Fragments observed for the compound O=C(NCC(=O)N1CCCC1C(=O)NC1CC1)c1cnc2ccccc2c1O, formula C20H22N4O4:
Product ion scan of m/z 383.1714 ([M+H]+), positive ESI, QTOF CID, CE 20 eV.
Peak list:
high: 155.118; 201.066; 229.061 | mid: 172.040 | low: 70.065
CCS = 195.3
